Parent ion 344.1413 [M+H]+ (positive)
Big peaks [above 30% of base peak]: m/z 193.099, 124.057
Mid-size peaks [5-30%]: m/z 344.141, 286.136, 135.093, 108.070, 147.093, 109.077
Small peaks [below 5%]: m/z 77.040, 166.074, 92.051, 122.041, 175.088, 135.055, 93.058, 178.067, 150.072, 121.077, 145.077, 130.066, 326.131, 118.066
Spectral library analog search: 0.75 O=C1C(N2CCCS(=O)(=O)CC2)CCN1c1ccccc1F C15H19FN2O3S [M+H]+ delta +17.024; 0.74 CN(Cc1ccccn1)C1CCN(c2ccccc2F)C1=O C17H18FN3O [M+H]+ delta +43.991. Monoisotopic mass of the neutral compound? 343.1332. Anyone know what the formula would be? C18H18FN3O3. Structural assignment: O=C(CO)Nc1cccc(NC2CCN(c3ccccc3F)C2=O)c1. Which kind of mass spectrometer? Bruker timsTOF Pro 2. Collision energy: 20/40/60 eV combined. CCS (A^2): 179.0.
